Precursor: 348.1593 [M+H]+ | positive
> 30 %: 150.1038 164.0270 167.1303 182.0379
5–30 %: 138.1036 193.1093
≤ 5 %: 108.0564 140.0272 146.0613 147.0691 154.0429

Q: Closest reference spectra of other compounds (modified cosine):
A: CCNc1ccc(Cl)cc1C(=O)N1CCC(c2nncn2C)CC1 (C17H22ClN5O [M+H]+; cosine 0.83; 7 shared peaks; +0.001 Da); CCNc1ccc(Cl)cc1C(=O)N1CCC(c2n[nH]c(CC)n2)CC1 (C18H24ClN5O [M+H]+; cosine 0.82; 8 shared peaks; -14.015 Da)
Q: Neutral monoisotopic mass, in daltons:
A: 347.1513
Q: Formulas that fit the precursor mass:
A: C17H22ClN5O (+2.1 ppm), C15H26FN3OS2 (+5.4 ppm), C14H28ClF2NO2S (+6.6 ppm); 59 CHNOPSFCl formulas within 10 ppm
Q: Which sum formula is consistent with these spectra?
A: C17H22ClN5O
Q: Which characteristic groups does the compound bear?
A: amide; aniline nitrogen; benzene ring; aryl chloride
Q: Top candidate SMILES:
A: O=C(NCCc1nnc2n1CCCC2)c1cc(Cl)ccc1NCC
Q: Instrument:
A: Bruker timsTOF Pro 2
Q: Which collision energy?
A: 40 eV
Q: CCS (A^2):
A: 188.6
